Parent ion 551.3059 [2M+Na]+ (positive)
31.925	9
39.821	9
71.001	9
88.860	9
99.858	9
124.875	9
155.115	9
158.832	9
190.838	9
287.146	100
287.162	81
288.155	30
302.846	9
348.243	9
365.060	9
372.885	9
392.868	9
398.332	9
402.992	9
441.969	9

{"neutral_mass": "264.1586", "formula": "C13H20N4O2", "rdbe": "6", "smiles": "COc1ncnc(N(C)C)c1NC(=O)C1CC1(C)C", "instrument": "Bruker timsTOF Pro 2", "collision_energy": "20 eV", "ccs": "223.3"}
